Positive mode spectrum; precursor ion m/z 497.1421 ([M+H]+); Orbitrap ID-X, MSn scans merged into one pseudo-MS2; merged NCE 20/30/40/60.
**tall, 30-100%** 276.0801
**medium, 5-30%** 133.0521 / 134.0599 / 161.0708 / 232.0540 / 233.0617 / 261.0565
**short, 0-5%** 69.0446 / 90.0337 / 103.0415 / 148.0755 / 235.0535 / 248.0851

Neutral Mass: 496.1351
Formula: C23H24N6O3S2
Groups: ketone, methoxy, thioether, benzene ring
Smiles: COc1ccc(-c2nnc(SCC(=O)CSc3nnc(-c4ccc(OC)cc4)n3C)n2C)cc1
